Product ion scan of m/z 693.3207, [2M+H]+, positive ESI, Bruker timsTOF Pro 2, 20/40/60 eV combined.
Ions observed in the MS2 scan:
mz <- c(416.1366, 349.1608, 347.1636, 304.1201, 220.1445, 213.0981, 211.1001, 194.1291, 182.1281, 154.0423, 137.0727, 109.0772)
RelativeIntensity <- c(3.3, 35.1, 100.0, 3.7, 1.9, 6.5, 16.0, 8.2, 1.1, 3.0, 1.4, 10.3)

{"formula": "C18H23ClN4O", "precursor_ion": "C36H47Cl2N8O2+", "smiles": "Cc1n[nH]c(C)c1CC(=O)N1CCCN(c2ccccc2Cl)CC1", "name": "1-[4-(2-chlorophenyl)-1,4-diazepan-1-yl]-2-(3,5-dimethyl-1H-pyrazol-4-yl)ethan-1-one"}
